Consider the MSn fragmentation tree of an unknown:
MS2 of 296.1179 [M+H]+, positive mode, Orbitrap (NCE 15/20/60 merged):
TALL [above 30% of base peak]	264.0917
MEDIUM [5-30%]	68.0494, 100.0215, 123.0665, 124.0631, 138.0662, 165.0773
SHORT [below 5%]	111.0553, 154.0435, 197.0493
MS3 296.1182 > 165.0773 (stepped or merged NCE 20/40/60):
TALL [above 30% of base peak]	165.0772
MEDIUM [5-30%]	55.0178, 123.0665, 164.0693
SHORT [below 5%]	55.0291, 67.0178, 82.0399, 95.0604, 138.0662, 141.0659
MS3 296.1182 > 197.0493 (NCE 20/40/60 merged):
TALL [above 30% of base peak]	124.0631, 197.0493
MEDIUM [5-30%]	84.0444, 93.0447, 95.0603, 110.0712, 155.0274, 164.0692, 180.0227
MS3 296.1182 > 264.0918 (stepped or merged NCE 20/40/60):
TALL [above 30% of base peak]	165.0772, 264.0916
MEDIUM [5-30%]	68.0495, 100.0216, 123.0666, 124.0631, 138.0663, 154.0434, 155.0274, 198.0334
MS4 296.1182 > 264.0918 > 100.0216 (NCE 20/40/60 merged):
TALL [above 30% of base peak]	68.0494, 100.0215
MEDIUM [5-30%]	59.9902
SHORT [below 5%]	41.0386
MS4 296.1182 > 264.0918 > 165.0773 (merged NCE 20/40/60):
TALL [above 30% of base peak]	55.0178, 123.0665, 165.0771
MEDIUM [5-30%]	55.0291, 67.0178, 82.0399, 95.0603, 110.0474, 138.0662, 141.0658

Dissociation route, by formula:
C12H18N5O2S+ -(CH4O)-> C11H14N5OS+
formula: C12H17N5O2S
smiles: COC(C)(C)c1nsc(NCc2nc(C)cc(=O)[nH]2)n1
name: 2-({[3-(2-methoxypropan-2-yl)-1,2,4-thiadiazol-5-yl]amino}methyl)-6-methyl-3,4-dihydropyrimidin-4-one
